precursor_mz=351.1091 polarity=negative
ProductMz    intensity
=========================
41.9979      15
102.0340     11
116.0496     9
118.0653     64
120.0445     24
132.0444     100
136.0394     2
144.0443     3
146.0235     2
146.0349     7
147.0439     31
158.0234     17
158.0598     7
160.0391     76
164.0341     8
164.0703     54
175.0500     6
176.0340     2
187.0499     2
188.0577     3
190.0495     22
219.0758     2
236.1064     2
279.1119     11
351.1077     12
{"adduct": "[M-H]-", "formula": "C18H16N4O4", "smiles": "O=C(Cn1nnc2ccccc2c1=O)NC(Cc1ccccc1)C(=O)O", "instrument": "Orbitrap ID-X", "collision_energy": "NCE 20%"}
